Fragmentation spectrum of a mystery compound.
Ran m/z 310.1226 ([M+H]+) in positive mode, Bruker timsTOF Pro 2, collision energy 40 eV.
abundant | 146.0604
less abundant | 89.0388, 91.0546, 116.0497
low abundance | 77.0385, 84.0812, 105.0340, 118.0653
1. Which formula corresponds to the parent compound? C14H19N3O3S
2. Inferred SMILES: N#Cc1ccc(CN2CCCC(S(N)(=O)=O)C2)cc1OC
